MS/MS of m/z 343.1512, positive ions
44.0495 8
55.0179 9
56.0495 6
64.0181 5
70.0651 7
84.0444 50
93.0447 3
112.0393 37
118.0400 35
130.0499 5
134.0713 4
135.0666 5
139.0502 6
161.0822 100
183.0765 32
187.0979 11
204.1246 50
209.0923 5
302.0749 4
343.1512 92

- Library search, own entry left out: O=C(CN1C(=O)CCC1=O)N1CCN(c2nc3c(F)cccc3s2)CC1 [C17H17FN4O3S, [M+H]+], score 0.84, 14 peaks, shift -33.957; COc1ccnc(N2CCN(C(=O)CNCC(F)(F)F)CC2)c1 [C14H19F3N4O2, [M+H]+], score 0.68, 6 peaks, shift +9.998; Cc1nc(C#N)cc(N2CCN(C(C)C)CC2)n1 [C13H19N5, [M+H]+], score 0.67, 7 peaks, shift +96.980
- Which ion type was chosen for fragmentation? [M+H]+
- Exact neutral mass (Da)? 342.1440
- Formulas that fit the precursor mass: C16H18N6O3 (-0.3 ppm), C16H23F5S (-0.4 ppm), C14H28FO4PS (+2.7 ppm), C15H22F4O4 (-4.4 ppm); 32 CHNOPSFCl formulas within 5 ppm
- Which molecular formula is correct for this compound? C16H18N6O3
- Give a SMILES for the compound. O=C(CN1C(=O)CCC1=O)N1CCN(c2ncnc3[nH]ccc23)CC1
- Instrument: Orbitrap ID-X, MSn scans merged into one pseudo-MS2
- CE: merged NCE 20/40/45/60
